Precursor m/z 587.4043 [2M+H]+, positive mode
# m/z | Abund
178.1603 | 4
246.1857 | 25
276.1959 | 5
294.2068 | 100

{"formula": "C17H27NO3", "smiles": "O=C(NCC1C2CC3CC(C2)CC1C3)C1(O)CCOCC1", "instrument": "Bruker timsTOF Pro 2", "collision_energy": "20/40/60 eV combined", "ccs": "250.4"}
